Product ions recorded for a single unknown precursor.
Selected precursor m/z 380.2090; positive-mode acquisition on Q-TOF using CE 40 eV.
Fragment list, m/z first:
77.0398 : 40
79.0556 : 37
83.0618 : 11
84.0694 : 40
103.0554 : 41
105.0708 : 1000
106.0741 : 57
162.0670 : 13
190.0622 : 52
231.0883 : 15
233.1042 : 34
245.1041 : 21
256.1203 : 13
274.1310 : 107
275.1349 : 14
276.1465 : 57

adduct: [M+H]+
fragments: 276.1465 C13H18N5O2+; 274.1310 C13H16N5O2+; 190.0622 C9H8N3O2+; 105.0708 C8H9+; 103.0554 C8H7+; 84.0694 C4H8N2+; 79.0556 C6H7+; 77.0398 C6H5+
formula: C21H25N5O2
rdbe: 12
smiles: Cc1cc(C(=O)N2CCN(Cc3ccccc3C)CC2)c2c(=O)[nH]n(C)c2n1
name: 1,6-dimethyl-4-{4-[(2-methylphenyl)methyl]piperazine-1-carbonyl}-1H,2H,3H-pyrazolo[3,4-b]pyridin-3-one
